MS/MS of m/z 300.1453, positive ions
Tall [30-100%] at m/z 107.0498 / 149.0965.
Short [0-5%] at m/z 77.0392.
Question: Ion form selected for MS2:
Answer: [M+H]+
Question: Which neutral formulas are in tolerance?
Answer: C15H17N5O2 (-0.7 ppm), C12H18FN5O3 (-4.5 ppm), C13H22N3O3P (-6.2 ppm), C9H22ClN5O4 (+6.7 ppm), C7H22ClN9S (-9.1 ppm); 23 CHNOPSFCl formulas within 10 ppm
Question: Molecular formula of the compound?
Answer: C15H17N5O2
Question: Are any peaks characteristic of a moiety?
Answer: 107.0498 = hydroxybenzyl, 77.0392 = phenyl
Question: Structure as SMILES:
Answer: CCCOc1ccc(Cn2nnc3c(cnn3C)c2=O)cc1
Question: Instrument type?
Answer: Bruker timsTOF Pro 2
Question: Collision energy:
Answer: 20/40/60 eV combined
Question: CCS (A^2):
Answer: 239.0
